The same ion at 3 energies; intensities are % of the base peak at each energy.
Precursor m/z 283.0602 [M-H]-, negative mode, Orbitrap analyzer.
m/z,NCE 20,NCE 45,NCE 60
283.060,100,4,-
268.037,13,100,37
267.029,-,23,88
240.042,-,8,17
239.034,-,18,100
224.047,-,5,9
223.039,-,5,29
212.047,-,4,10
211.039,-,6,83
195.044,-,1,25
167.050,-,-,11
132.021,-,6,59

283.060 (C16H11O5-) is most intense at low collision energy but is overtaken by 239.034 (C14H7O4-) at high collision energy.
fragments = 268.037 C15H8O5-; 267.029 C15H7O5-; 240.042 C14H8O4-; 239.034 C14H7O4-; 223.039 C14H7O3-; 132.021 C8H4O2-
formula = C16H12O5
class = Isoflavonoids / O-methylated isoflavonoids
np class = Shikimates and Phenylpropanoids > Isoflavonoids
smiles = COc1ccc(-c2coc3cc(O)cc(O)c3c2=O)cc1
name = biochanin A
